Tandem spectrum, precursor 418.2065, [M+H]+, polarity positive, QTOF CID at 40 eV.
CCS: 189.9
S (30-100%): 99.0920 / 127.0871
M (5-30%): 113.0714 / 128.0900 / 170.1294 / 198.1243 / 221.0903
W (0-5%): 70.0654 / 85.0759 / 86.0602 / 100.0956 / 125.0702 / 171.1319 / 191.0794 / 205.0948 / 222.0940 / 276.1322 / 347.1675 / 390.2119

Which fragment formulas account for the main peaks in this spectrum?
170.1294 C8H16N3O+; 127.0871 C6H11N2O+; 99.0920 C5H11N2+
Determine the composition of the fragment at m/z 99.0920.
C5H11N2+
Formula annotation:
C18H26F3N5O3
Calculate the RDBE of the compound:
7
Molecular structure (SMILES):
Cc1nn(CC(F)(F)F)c(C)c1C1COCCN1C(=O)CN1CCN(C)C(=O)C1
